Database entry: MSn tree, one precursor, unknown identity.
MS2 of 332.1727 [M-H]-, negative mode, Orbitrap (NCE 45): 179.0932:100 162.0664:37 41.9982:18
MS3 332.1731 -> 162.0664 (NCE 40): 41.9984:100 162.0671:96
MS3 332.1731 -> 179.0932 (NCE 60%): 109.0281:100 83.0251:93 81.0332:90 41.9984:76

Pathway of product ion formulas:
C16H22N5O3- -(C8H14N2O2)-> C8H8N3O-
C16H22N5O3- -(C8H11NO2)-> C8H11N4O-
- Formula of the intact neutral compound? C16H23N5O3
- Enter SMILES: C1CC(NC(=O)CN2CCCCCC2=O)CN1c1ncc[nH]c1=O
